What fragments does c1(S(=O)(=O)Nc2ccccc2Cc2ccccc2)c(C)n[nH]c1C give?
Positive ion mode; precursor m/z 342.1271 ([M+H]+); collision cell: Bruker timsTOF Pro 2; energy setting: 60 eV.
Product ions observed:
81.045 10 C4H5N2+
91.054 27 C7H7+
95.061 62 C5H7N2+
96.069 100 C5H8N2+
104.050 11 C7H6N+
106.066 69 C7H8N+
117.058 13
165.071 58 C13H9+
167.074 46
180.081 31 C13H10N+
182.097 88 C13H12N+
184.088 8
